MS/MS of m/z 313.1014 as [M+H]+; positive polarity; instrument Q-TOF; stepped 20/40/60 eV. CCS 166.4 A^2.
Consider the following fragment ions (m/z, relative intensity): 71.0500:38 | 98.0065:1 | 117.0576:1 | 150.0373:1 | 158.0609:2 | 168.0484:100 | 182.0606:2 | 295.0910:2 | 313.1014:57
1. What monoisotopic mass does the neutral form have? 312.0932
2. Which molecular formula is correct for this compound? C17H16N2O2S
3. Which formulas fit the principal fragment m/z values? 168.0484 C8H10NOS+; 71.0500 C4H7O+
4. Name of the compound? 8-{[2-(oxolan-2-yl)-1,3-thiazol-4-yl]methoxy}quinoline
5. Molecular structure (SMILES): c1cnc2c(OCc3csc(C4CCCO4)n3)cccc2c1
